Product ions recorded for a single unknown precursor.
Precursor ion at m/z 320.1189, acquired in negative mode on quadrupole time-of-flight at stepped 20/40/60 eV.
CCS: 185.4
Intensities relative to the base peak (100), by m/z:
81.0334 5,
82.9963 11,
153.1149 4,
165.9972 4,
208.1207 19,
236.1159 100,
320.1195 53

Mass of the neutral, [M-H]- basis: 320.1189 + 1.0073 = 321.1262 Da
Of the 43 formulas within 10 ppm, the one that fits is C14H19N5O2S (+0.7 ppm, RDBE 8).
Explained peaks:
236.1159 C10H14N5O2-, loss of C4H4S
208.1207 C9H14N5O-, loss of C5H4OS
165.9972 C7H4NO2S-, loss of C7H14N4
153.1149 C7H13N4-, loss of C7H5NO2S
82.9963 C4H3S-, loss of C10H15N5O2
What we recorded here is N-{1-[2-(dimethylamino)ethyl]-1H-pyrazol-3-yl}-2-[(thiophen-2-yl)formamido]acetamide, with formula C14H19N5O2S and SMILES CN(C)CCn1ccc(NC(=O)CNC(=O)c2cccs2)n1.
